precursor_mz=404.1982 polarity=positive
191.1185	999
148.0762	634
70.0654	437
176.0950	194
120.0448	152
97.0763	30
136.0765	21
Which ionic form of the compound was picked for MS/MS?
[M+H]+
Which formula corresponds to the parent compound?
C24H25N3O3
Translate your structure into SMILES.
O=C(CN1CCN(c2ccc(O)cc2)CC1)Nc1ccccc1Oc1ccccc1
Which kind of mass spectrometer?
Bruker timsTOF Pro 2
CE:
40 eV
Collision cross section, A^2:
202.9
